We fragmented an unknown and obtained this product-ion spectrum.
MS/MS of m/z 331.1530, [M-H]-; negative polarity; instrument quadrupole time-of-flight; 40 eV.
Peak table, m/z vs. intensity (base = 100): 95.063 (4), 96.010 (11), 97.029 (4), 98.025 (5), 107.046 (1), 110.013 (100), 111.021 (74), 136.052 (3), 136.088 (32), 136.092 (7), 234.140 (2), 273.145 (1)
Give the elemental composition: C15H20N6O3. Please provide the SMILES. n12c(nnc1C(C)NC(=O)Cn1[nH]c(=O)ccc1=O)CCCCC2.
